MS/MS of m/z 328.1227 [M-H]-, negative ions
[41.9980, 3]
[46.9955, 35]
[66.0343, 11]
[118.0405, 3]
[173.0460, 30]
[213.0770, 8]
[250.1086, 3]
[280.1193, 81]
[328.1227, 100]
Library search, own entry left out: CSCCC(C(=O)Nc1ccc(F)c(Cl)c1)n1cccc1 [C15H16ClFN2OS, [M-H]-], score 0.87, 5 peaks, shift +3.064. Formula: C16H19N5OS. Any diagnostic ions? 41.9980 = cyanate. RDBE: 10. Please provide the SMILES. CSCCC(C(=O)NCc1nnc2ccccn12)n1cccc1. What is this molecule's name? 4-(methylsulfanyl)-2-(1H-pyrrol-1-yl)-N-([1,2,4]triazolo[4,3-a]pyridin-3-ylmethyl)butanamide. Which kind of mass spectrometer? Orbitrap ID-X. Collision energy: NCE 20.
